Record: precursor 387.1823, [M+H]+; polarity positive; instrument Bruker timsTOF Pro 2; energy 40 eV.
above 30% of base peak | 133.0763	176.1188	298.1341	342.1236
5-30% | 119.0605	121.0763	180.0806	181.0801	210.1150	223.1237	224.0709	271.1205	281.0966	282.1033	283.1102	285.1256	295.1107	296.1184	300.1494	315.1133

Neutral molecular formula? C23H22N4O2. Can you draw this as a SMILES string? CCN1CC(=Cc2cc(C#N)n(C)c2C)c2nc3ccccc3c(C(=O)O)c2C1.
